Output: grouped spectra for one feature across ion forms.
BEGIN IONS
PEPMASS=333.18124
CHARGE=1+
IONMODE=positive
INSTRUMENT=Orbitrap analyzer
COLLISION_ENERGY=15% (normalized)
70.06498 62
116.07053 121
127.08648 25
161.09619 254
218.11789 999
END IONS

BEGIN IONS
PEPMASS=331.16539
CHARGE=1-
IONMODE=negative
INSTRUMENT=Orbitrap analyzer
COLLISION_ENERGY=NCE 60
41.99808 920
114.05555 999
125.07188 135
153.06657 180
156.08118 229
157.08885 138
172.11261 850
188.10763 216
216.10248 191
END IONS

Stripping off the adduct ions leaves 332.1740 from 333.18124 as [M+H]+; 332.1727 from 331.16539 as [M-H]-.
State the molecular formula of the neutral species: C18H24N2O4
Formula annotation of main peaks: from the [M-H]- precursor, 188.10763 C12H14NO-, 172.11261 C12H14N-, 156.08118 C11H10N-, 114.05555 C5H8NO2-, 41.99808 CNO-
Any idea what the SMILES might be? CC(C)(C)c1ccc(C(=O)NCC(=O)NC(C(=O)O)C2CC2)cc1
